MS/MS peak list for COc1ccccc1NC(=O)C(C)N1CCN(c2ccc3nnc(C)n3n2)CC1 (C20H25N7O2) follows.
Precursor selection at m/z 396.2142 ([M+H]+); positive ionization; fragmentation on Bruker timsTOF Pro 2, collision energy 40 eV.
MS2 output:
m/z | 111.0927 | 135.0672 | 136.0875 | 176.0937 | 177.1002 | 178.1091 | 202.1091 | 204.1252 | 216.1127 | 245.1511 | 313.1658 | 396.2153
Int. | 15 | 17 | 13 | 15 | 9 | 8 | 23 | 12 | 11 | 100 | 9 | 38
